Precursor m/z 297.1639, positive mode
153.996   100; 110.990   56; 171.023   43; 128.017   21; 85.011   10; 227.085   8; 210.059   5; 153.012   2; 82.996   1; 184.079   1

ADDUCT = [M+H]+
FORMULA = C15H24N2O2S
SMILES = CC(C)CN(CC(C)(C)C)C(=O)c1ccc(C(N)=O)s1
INSTRUMENT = Bruker timsTOF Pro 2
COLLISION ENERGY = 40 eV
CCS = 173.1
